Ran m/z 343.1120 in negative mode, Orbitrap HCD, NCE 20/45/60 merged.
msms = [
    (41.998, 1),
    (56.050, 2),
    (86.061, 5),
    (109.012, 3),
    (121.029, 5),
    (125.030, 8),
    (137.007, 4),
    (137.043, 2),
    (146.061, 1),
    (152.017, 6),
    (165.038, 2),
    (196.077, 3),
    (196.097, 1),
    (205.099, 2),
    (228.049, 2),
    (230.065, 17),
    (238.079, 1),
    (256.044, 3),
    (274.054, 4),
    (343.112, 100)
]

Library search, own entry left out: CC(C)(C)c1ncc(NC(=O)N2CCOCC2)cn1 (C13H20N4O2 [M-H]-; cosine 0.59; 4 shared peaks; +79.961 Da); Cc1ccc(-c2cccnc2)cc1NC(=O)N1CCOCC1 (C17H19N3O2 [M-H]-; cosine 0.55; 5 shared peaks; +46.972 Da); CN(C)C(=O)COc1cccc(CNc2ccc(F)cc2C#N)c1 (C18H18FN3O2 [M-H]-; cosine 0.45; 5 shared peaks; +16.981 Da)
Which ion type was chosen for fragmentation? [M-H]-
State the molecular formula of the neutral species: C18H20N2O3S
Major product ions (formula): 230.065 C13H12NOS-, 152.017 C7H6NOS-, 125.030 C6H7NS-
Best-matching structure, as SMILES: c1(C(=O)N2CCOCC2)c(NC(=O)c2ccccc2)sc(C)c1C
